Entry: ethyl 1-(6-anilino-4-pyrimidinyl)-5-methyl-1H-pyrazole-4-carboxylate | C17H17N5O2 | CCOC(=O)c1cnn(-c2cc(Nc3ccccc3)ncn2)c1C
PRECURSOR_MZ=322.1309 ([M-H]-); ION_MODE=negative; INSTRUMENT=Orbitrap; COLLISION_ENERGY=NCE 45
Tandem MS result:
81.0454:24 117.0450:31 153.0664:38 158.0355:32 168.0557:48 169.0637:52 172.0383:24 183.0663:23 184.0746:37 185.0825:84 209.0825:73 249.0768:37 250.1088:999 276.0877:63 294.0987:131 322.1298:457
